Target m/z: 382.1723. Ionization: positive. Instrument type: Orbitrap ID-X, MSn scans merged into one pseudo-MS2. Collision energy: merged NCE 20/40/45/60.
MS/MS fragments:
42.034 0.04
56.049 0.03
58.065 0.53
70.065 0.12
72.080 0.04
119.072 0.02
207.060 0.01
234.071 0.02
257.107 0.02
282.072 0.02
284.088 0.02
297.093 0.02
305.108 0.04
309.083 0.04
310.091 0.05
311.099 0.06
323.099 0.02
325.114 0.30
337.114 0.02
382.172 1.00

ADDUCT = [M+H]+
CANDIDATE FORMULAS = C22H21F2N3O (-0.6 ppm), C24H25ClFN (-2.4 ppm), C17H19N9O2 (-3.0 ppm), C18H30Cl2FNO2 (+3.3 ppm), C9H26ClF2N9OS (+3.3 ppm); 39 CHNOPSFCl formulas within 5 ppm
FORMULA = C22H21F2N3O
PRECURSOR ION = C22H22F2N3O+
RDBE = 13
CLASS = Diazinanes / Piperazines
SMILES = CN1CCN(c2ccc(-c3ccncc3-c3cc(F)c(O)c(F)c3)cc2)CC1
